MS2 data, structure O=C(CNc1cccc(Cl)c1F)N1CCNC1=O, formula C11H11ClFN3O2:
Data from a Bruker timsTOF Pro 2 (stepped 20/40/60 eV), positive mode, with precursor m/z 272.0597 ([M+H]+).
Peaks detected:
major, >30%: 127.051; 158.017; 87.056. moderate, 5-30%: 111.000; 99.056; 75.023; 129.998. minor, <5%: 122.040; 102.034; 95.029; 123.048; 70.029.
